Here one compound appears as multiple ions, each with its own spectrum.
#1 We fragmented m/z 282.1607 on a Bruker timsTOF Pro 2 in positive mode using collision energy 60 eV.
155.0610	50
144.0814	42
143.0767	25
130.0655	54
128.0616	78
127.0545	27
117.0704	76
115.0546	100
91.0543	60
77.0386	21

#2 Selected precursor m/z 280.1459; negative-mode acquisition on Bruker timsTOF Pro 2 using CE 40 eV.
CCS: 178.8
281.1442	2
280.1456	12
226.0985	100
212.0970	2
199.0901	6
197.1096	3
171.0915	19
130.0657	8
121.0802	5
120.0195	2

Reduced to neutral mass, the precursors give 281.1534 from 282.1607 as [M+H]+, 281.1532 from 280.1459 as [M-H]-.
Which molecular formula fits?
C17H19N3O
What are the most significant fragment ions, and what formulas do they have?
from the [M-H]- precursor, 226.0985 C13H12N3O-, 171.0915 C11H11N2-
2D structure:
Cc1ccc(-c2cc(C(=O)N3CC4(CC4)C3)n[nH]2)c(C)c1
